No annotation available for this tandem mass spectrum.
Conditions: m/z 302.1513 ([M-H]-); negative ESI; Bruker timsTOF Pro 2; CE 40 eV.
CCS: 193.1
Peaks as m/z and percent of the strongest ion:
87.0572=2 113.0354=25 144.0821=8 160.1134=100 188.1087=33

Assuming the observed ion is [M-H]-, M is 302.1513 + 1.0073 = 303.1586 Da.
There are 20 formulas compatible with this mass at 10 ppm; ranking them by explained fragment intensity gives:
C16H21N3O3 +0.9 ppm, 100%
C10H22N7O2P +4.3 ppm, 100%
C9H18FN9O2 +6.0 ppm, 100%
C12H17N9O +9.8 ppm, 100%
C13H22FN3O4 -2.8 ppm, 95%
In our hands C16H21N3O3 and C12H17N9O covered the product ions equally; we went with C16H21N3O3 (+0.9 ppm, RDBE 8).
Fragment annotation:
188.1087 C12H14NO-, loss of C4H6N2O2
160.1134 C11H14N-, loss of C5H6N2O3
144.0821 C10H10N-, loss of C6H10N2O3
113.0354 C4H5N2O2-, loss of C12H15NO
Fragment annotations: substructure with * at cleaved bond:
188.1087 *C1CCN(c2ccc(C)c(C)c2)C1=O
144.0821 *CCN(*)c1ccc(C)c(C)c1
113.0354 *C(=O)NCC(=O)NC
The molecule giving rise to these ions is CNC(=O)CNC(=O)C1CCN(c2ccc(C)c(C)c2)C1=O (C16H21N3O3).
